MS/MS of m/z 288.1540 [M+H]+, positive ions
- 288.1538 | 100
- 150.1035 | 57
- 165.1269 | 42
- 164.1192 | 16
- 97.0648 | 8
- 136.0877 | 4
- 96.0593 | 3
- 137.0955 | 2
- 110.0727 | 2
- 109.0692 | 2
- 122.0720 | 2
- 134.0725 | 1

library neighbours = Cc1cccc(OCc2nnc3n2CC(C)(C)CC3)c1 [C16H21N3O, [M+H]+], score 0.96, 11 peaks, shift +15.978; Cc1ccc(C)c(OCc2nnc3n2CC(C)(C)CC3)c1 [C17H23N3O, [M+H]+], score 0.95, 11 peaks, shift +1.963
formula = C16H21N3S
groups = thioether, benzene ring
name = 6,6-dimethyl-3-{[(4-methylphenyl)sulfanyl]methyl}-5H,6H,7H,8H-[1,2,4]triazolo[4,3-a]pyridine
smiles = CC1(C)CCc2nnc(CSc3ccc(C)cc3)n2C1
instrument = Bruker timsTOF Pro 2
collision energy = 20/40/60 eV combined
